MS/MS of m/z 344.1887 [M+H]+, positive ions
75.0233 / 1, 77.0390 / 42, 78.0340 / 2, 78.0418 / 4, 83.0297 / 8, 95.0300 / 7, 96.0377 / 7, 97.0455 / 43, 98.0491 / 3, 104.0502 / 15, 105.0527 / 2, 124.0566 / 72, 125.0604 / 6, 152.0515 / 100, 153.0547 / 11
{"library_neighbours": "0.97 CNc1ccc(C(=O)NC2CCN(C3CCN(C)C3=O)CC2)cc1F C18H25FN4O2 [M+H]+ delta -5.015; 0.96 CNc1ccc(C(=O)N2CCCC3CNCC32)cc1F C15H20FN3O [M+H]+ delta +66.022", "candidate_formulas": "C10H24ClF2N9 (+0.9 ppm), C18H22FN5O (+1.7 ppm), C14H30FNO5S (-4.2 ppm), C17H26FNO5 (+5.6 ppm), C14H31Cl2N3O2 (+6.1 ppm); 36 CHNOPSFCl formulas within 10 ppm", "formula": "C18H22FN5O", "precursor_ion": "C18H23FN5O+", "fragments": "152.0515 C8H7FNO+; 124.0566 C7H7FN+; 97.0455 C6H6F+; 96.0377 C6H5F+; 77.0390 C6H5+", "groups": "amide; secondary amine; aniline nitrogen; benzene ring; piperidine; pyrazole; aryl fluoride", "smiles": "CNc1ccc(C(=O)N2CCC(n3ncc4c3CNC4)CC2)cc1F", "instrument": "Bruker timsTOF Pro 2", "collision_energy": "60 eV", "ccs": "179.9"}
